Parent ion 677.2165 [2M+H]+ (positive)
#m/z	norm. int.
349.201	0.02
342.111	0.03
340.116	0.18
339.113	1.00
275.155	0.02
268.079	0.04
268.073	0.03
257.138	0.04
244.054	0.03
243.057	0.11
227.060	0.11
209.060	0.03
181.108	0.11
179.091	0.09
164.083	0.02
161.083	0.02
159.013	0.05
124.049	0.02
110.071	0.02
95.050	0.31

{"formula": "C14H18N4O4S", "fragments": "95.050 C6H7O+", "smiles": "Cc1cc(S(=O)(=O)NC2CCN(c3ccn(C)n3)C2=O)c(C)o1", "instrument": "Bruker timsTOF Pro 2", "collision_energy": "40 eV", "ccs": "243.1"}
